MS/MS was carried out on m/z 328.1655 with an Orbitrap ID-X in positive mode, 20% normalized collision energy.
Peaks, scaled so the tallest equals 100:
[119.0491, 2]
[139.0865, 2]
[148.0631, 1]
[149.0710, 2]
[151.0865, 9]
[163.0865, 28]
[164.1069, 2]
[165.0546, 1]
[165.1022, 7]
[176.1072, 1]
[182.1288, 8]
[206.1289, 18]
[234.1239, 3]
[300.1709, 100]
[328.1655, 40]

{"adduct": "[M+H]+", "neutral_mass": "327.1583", "precursor_ion": "C18H22N3O3+", "fragments": "300.1709 C17H22N3O2+; 206.1289 C11H16N3O+; 182.1288 C9H16N3O+; 163.0865 C9H11N2O+; 151.0865 C8H11N2O+", "neutral_losses": "CO (carbon monoxide) to 300.1709", "formula": "C18H21N3O3", "rdbe": "10", "groups": "lactam, methoxy, tertiary amine, benzene ring, pyridine, piperazine", "smiles": "COc1cc(N2CCN(CCOc3ccccc3)CC2=O)ccn1"}
